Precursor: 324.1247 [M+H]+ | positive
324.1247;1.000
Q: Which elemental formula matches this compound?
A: C20H13N5
Q: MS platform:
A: Orbitrap ID-X
Q: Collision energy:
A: NCE 15
